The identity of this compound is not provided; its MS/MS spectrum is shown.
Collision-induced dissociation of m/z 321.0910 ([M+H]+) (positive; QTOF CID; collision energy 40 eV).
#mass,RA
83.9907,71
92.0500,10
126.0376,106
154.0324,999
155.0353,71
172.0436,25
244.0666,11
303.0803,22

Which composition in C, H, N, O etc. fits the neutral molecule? C15H16N2O4S
What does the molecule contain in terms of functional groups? carboxylic acid; amide; benzene ring; thiazole
Inferred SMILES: CC(C)c1nc(C(=O)Nc2cccc(OCC(=O)O)c2)cs1
